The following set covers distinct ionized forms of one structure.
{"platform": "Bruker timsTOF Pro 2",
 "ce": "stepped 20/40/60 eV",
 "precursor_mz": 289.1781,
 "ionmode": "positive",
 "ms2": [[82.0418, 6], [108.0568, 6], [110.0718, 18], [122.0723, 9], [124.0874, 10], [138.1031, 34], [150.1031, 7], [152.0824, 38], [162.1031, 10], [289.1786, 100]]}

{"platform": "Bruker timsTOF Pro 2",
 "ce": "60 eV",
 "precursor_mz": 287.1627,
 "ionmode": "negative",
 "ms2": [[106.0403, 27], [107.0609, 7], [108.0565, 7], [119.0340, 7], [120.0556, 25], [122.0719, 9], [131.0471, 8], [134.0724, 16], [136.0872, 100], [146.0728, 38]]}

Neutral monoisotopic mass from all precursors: 288.1708 from 289.1781 as [M+H]+, 288.1700 from 287.1627 as [M-H]-.
Neutral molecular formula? C14H20N6O. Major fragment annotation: from the [M-H]- precursor, 136.0872 C7H10N3-; 134.0724 C7H8N3-; 122.0719 C6H8N3-; 120.0556 C6H6N3-; 106.0403 C5H4N3-. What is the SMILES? Cc1cc(C)nc(N(C)CC2OCCC2c2ncn[nH]2)n1.
